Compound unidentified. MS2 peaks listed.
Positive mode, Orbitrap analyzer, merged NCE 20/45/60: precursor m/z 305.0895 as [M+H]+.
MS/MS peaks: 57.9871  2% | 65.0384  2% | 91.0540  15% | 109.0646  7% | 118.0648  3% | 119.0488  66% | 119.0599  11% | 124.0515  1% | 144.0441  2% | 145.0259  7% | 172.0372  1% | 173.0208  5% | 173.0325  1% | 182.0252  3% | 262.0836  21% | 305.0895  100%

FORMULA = C16H11F3N2O
SMILES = Cc1ccc(-c2nnc(-c3ccc(C(F)(F)F)cc3)o2)cc1
NAME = 2-(4-methylphenyl)-5-[4-(trifluoromethyl)phenyl]-1,3,4-oxadiazole
